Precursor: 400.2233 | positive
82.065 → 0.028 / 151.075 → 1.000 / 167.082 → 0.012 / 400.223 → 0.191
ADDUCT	[M+H]+
NEUTRAL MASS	399.2158
FORMULA	C22H29N3O4
FRAGMENTS	151.075 C9H11O2+
SMILES	COc1cc(CN2CCC(NC(=O)c3c(C)cc(C)[nH]c3=O)CC2)ccc1OC
NAME	EiM08-38956
INSTRUMENT	Orbitrap ID-X
COLLISION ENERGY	NCE 20%
